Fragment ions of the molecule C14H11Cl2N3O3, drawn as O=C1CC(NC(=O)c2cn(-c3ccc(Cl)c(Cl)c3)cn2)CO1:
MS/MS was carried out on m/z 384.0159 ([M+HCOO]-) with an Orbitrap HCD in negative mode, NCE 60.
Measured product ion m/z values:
41.9981 3 CNO-
44.9977 100 CHO2-
50.0031 5 C3N-
159.9719 10
208.9670 2 C9H3Cl2N2-
210.9828 8 C9H5Cl2N2-
235.9781 3 C10H4Cl2N3-
